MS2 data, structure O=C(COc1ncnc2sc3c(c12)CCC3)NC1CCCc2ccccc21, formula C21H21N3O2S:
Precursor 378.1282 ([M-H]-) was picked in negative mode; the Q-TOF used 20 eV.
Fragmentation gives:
Tall, 30-100% | 205.0443 [C10H9N2OS-], 378.1287 [C21H20N3O2S-]
Medium, 5-30% | 171.0559, 191.0289 [C9H7N2OS-]
Short, 0-5% | 172.0754 [C11H10NO-]
CCS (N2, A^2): 197.3
